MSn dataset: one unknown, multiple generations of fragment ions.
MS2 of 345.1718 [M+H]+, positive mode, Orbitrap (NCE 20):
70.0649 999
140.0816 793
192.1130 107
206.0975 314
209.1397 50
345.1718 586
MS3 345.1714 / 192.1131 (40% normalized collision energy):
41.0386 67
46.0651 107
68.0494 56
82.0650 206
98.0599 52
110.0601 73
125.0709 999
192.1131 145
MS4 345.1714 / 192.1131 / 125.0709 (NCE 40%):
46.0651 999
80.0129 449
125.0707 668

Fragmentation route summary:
C18H22FN4O2+, minus C8H8FNO gives C10H14N3O+
What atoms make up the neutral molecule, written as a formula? C18H21FN4O2
What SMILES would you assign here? CN(C)c1ccc(OC2CCN(C(=O)Cc3ccc(F)cc3)C2)nn1
